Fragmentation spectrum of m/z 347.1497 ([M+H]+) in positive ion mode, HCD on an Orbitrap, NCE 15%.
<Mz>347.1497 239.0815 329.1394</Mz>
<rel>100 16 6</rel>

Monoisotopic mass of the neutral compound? 346.1430
Chemical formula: C20H18N4O2
What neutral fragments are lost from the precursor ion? H2O (water) to 329.1394
What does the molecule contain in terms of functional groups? amide; benzene ring; pyridine
What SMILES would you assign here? Cc1ccnc(NC(=O)c2cccc(NC(=O)c3cccnc3)c2C)c1
